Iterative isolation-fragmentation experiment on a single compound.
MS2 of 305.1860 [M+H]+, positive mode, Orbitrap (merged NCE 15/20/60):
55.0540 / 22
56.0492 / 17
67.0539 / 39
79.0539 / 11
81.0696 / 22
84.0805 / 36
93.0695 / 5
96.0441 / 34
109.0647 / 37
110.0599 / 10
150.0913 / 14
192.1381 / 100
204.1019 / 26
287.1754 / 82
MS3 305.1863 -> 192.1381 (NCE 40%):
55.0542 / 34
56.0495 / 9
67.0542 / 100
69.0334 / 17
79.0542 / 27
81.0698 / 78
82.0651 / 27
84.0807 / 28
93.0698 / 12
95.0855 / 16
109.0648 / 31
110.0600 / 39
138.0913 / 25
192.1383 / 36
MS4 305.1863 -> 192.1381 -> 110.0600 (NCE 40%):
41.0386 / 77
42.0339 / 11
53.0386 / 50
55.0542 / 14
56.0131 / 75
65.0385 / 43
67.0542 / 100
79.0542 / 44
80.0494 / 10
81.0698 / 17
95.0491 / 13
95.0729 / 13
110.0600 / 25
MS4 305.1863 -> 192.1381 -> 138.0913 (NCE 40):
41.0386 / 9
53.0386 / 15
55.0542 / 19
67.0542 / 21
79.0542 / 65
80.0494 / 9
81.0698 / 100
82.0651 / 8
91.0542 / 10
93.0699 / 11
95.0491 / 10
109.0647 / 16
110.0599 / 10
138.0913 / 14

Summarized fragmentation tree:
C17H25N2O3+ -(C5H7NO2)-> C12H18NO+ -(C6H10)-> C6H8NO+
C17H25N2O3+ -(C5H7NO2)-> C12H18NO+ -(C4H6)-> C8H12NO+
Question: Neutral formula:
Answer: C17H24N2O3
Question: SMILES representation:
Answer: CC(O)(CC(=O)N1CCC(Oc2ccccn2)CC1)C1CC1
